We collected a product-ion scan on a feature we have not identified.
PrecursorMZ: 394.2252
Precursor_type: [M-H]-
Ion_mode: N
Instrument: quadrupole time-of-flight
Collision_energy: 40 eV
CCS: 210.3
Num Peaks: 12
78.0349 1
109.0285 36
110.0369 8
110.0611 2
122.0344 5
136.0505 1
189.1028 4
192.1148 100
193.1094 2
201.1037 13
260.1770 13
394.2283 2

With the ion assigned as [M-H]-, the free molecule has mass 394.2252 + 1.0073 = 395.2325.
formula_candidates=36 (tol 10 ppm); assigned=C22H29N5O2; error=+0.9 ppm; rdbe=11
Interpreting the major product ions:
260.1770 C15H22N3O-, loss of C7H6N2O
201.1037 C12H13N2O-, loss of C10H15N3O
192.1148 C10H14N3O-, loss of C12H14N2O
122.0344 C5H4N3O-, loss of C17H24N2O
110.0369 C4H4N3O-, loss of C18H24N2O
The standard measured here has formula C22H29N5O2 and structure O=C(NCc1cccnc1)C1CCN(c2cncc(OCC3CCCC3)n2)CC1.
